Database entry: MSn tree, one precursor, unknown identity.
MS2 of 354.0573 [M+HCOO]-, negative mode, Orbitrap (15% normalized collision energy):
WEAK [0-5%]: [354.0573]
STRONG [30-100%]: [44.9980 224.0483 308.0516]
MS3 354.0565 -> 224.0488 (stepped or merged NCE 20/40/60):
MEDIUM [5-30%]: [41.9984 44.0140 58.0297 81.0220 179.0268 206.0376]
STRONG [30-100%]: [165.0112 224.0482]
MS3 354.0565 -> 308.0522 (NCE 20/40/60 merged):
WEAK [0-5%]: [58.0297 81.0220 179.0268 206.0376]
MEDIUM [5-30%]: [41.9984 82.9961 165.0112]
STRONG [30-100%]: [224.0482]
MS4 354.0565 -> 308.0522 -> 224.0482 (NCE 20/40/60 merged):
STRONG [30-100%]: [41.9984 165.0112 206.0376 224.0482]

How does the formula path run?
C16H17ClNO4S- -(C5H6O2S)-> C11H11ClNO2-
C16H17ClNO4S- -(CH2O2)-> C15H15ClNO2S- -(C4H4S)-> C11H11ClNO2-
1. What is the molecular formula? C15H16ClNO2S
2. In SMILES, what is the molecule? c1cc(Cl)cc(CCC(=O)NCC(O)c2cccs2)c1
